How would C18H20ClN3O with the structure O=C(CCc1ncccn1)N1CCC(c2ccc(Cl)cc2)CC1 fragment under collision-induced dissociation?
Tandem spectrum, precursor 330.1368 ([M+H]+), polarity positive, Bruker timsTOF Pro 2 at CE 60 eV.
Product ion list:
{78.0347, 2} | {79.0299, 4} | {80.0505, 6} | {107.0608, 100} | {135.0557, 10}
Ion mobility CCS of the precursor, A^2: 184.4
